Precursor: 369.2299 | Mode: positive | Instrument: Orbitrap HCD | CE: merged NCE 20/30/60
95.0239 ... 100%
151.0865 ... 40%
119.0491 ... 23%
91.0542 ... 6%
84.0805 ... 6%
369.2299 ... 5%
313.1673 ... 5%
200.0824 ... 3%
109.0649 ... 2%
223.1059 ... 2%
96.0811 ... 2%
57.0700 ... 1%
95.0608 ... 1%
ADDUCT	[M+H]+
CANDIDATE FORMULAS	C18H29FN4O3 (+0.7 ppm), C18H37FO2S2 (+2.0 ppm), C21H28N4O2 (+3.8 ppm), C11H26F2N10O2 (+4.9 ppm); 18 CHNOPSFCl formulas within 5 ppm
FORMULA	C21H28N4O2
FRAGMENTS	313.1673 C17H21N4O2+, 151.0865 C8H11N2O+, 119.0491 C8H7O+, 95.0239 C4H3N2O+, 91.0542 C7H7+, 84.0805 C5H10N+
RDBE	10
GROUPS	amide; benzene ring; piperidine; pyrazole
NAME	N-[1-(1-tert-butyl-1H-pyrazole-4-carbonyl)piperidin-4-yl]-2-methylbenzamide
SMILES	Cc1ccccc1C(=O)NC1CCN(C(=O)c2cnn(C(C)(C)C)c2)CC1
